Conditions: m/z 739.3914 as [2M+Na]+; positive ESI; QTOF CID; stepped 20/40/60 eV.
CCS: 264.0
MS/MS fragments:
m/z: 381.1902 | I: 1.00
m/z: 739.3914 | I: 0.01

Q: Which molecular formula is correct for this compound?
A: C19H26N4O3
Q: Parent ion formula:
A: C38H52N8NaO6+
